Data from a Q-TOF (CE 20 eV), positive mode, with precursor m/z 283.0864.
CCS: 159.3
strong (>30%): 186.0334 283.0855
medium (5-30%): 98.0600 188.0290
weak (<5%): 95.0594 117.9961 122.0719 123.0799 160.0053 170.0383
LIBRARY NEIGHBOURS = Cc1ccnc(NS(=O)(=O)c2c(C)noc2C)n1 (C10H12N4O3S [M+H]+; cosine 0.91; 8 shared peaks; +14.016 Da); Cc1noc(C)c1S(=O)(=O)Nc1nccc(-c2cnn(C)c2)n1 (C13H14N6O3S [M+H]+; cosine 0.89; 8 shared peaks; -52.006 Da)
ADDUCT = [M+H]+
NEUTRAL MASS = 282.0787
FORMULA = C11H14N4O3S
PRECURSOR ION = C11H15N4O3S+
FRAGMENTS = 186.0334 C6H8N3O2S+, 170.0383 C6H8N3OS+, 160.0053 C5H6NO3S+, 117.9961 C3H4NO2S+, 98.0600 C5H8NO+
SMILES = Cc1cc(C)nc(NS(=O)(=O)c2c(C)noc2C)n1
NAME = N-(4,6-dimethylpyrimidin-2-yl)-3,5-dimethyl-1,2-oxazole-4-sulfonamide
